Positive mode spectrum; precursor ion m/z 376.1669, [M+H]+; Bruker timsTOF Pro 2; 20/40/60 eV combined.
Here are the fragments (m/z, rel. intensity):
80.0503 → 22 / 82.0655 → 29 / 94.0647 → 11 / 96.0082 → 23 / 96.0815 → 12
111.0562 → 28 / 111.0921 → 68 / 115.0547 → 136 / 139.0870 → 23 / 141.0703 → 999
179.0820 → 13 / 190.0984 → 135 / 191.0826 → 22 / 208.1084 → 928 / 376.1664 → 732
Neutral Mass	375.1583
Precursor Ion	C22H22N3O3+
Fragments	208.1084 C10H14N3O2+, 190.0984 C10H12N3O+, 141.0703 C11H9+, 111.0921 C6H11N2+
Formula	C22H21N3O3
Rdbe	14
Groups	amide, benzene ring, pyrrolidine
Name	1-[(3aR,6aS)-5-(1,2-oxazole-3-carbonyl)-octahydropyrrolo[3,4-c]pyrrol-2-yl]-2-(naphthalen-1-yl)ethan-1-one
Smiles	O=C(Cc1cccc2ccccc12)N1CC2CN(C(=O)c3ccon3)CC2C1
